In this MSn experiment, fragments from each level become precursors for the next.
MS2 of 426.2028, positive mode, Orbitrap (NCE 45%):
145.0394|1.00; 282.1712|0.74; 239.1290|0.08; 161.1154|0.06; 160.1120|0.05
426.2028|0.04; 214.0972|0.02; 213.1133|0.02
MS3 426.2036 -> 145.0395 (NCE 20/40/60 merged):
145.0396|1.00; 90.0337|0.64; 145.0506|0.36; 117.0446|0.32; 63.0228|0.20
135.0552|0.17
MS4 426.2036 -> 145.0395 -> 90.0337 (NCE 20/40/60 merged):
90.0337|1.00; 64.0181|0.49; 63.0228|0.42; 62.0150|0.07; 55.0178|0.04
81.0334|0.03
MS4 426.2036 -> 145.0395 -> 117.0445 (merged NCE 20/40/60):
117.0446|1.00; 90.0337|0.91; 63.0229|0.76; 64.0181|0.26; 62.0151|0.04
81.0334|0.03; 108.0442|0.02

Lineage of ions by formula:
C24H24N7O+ -(C16H19N5)-> C8H5N2O+ -(C2HNO)-> C6H4N+
C24H24N7O+ -(C16H19N5)-> C8H5N2O+ -(CO)-> C7H5N2+
Question: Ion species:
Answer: [M+H]+
Question: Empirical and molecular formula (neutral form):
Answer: C24H23N7O
Question: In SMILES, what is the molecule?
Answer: O=C(c1ccc2nc[nH]c2c1)N1CCN(c2nc(-c3ccccn3)nc3c2CCC3)CC1
